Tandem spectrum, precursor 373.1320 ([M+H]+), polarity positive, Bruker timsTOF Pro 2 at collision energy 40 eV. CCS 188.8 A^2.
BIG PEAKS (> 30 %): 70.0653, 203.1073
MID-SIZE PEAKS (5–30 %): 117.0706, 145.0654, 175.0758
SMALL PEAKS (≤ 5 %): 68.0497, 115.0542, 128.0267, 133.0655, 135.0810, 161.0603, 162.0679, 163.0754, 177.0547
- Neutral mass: 372.1241
- The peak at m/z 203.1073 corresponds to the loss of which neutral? C7H7ClN2O
- Give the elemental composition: C20H21ClN2O3
- Degrees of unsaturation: 11
- Give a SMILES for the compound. O=C(Nc1cccc(Cl)c1)N1CCCC1c1ccc2c(c1)OCCCO2
